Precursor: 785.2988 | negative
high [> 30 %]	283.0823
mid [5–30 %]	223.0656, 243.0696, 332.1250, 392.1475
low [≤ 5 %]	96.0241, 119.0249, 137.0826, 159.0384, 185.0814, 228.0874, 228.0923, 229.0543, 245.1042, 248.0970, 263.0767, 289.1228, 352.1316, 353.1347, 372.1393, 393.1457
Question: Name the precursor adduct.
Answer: [2M-H]-
Question: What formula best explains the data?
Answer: C17H18F3N7O
Question: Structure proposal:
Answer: CCc1nc(CN2CCC(c3nc(-c4ccncc4)no3)(C(F)(F)F)C2)n[nH]1
Question: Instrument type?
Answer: Bruker timsTOF Pro 2
Question: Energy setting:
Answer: 60 eV
Question: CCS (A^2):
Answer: 260.4
